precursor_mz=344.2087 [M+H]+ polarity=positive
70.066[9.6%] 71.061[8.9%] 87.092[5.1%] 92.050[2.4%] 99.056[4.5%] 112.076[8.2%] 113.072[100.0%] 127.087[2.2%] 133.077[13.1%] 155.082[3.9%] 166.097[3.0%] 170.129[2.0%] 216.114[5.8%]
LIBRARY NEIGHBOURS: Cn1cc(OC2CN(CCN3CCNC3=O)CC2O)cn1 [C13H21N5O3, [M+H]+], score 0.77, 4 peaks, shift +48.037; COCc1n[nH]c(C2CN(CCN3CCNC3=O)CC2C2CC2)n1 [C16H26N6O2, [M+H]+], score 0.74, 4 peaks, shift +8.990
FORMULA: C18H25N5O2
PRECURSOR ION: C18H26N5O2+
FRAGMENTS: 133.077 C8H9N2+, 113.072 C5H9N2O+, 112.076 C6H10NO+, 71.061 C3H7N2+, 70.066 C4H8N+
SMILES: C1CN(C(C)=O)CCN1C(=O)NCCCn1c(C)nc2ccccc21
INSTRUMENT: Bruker timsTOF Pro 2
COLLISION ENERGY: 60 eV
CCS: 170.2
